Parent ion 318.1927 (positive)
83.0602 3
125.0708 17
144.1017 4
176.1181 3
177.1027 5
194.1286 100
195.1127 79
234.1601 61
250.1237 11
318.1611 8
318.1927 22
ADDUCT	[M+H]+
FORMULA	C16H23N5O2
FRAGMENTS	234.1601 C13H20N3O+; 194.1286 C10H16N3O+; 125.0708 C6H9N2O+
SMILES	Cc1nc(C(C)(C)NC(=O)c2cc(C3CCCCC3)[nH]n2)no1
INSTRUMENT	Orbitrap ID-X
COLLISION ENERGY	NCE 20
